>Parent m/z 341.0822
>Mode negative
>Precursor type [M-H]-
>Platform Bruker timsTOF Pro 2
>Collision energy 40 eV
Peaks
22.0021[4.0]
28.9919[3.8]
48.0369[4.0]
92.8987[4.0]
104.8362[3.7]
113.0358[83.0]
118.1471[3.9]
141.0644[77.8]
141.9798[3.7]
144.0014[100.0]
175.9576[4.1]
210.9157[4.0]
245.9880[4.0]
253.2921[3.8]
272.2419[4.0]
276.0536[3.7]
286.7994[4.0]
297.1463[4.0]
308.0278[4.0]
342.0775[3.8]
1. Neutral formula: C14H16ClFN4O3
2. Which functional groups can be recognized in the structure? amide; lactam; urea; benzene ring; aryl fluoride; aryl chloride
3. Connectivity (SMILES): CNC(=O)CNC(=O)NC1CCN(c2ccc(F)c(Cl)c2)C1=O
4. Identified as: 2-({[1-(3-chloro-4-fluorophenyl)-2-oxopyrrolidin-3-yl]carbamoyl}amino)-N-methylacetamide
